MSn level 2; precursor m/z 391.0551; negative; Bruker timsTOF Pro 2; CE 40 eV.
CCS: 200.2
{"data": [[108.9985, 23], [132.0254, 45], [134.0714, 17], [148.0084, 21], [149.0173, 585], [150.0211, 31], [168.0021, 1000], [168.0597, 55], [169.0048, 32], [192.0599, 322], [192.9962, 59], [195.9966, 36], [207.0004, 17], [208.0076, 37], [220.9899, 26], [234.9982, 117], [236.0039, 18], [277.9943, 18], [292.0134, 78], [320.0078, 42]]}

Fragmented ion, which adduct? [M-H]-. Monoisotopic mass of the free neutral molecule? 392.0622. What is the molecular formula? C16H14ClFN6OS. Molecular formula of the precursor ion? C16H13ClFN6OS-. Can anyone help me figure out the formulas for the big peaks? 208.0076 C9H4ClFN3-. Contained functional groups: amide; tertiary amine; benzene ring; thiazole; aryl fluoride; aryl chloride. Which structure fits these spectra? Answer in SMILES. CN1CCc2nc(NC(=O)c3cn(-c4cccc(Cl)c4F)nn3)sc2C1.
